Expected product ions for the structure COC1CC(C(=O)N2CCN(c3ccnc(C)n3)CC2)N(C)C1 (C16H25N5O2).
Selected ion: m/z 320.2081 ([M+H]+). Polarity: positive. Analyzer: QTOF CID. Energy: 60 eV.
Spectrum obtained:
mz,intensity,formula
114.0917,106,C6H12NO+
82.0658,999,C5H8N+
67.0423,58,C4H5N+
Collision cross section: 175.0
